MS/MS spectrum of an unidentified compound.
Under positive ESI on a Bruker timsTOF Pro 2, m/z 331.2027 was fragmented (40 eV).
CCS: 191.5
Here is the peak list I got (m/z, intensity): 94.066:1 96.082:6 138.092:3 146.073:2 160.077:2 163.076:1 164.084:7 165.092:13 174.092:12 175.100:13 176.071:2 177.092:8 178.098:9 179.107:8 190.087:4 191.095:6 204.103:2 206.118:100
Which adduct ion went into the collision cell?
[M+H]+
Candidate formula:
C19H26N2O3
Any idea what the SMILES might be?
c1(OC)cc2c(cc1OC)CN(Cc1ncc(C(C)(C)C)o1)CC2
